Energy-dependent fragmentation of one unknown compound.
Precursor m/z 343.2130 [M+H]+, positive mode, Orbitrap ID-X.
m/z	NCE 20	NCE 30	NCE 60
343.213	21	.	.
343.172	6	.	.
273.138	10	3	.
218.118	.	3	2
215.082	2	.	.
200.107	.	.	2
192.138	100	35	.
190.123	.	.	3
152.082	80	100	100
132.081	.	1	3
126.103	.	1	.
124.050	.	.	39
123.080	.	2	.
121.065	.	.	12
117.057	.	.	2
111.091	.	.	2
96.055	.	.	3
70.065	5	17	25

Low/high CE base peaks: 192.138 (C12H18NO+) / 152.082 (C7H10N3O+).
Question: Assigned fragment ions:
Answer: 192.138 C12H18NO+; 152.082 C7H10N3O+; 124.050 C5H6N3O+; 121.065 C8H9O+; 70.065 C4H8N+
Question: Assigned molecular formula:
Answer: C19H26N4O2
Question: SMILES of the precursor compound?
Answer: CCc1cc(NC(=O)N2CCCC2Cc2cccc(OC)c2)n(C)n1
